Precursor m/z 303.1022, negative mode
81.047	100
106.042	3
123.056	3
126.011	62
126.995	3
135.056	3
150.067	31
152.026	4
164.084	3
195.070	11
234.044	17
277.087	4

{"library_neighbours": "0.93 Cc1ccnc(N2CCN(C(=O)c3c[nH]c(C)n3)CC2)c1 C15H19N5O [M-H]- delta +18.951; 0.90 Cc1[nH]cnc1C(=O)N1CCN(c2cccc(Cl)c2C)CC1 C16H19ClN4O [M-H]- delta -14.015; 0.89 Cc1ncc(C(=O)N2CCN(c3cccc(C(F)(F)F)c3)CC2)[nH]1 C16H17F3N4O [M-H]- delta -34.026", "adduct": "[M-H]-", "neutral_mass": "304.1091", "formula": "C15H17ClN4O", "precursor_ion": "C15H16ClN4O-", "neutral_losses": "C2H2 (acetylene) to 277.087", "rdbe": "9", "smiles": "Cc1nc(C(=O)N2CCN(c3ccc(Cl)cc3)CC2)c[nH]1", "name": "1-(4-chlorophenyl)-4-(2-methyl-1H-imidazole-4-carbonyl)piperazine", "instrument": "Bruker timsTOF Pro 2", "collision_energy": "40 eV", "ccs": "178.3"}
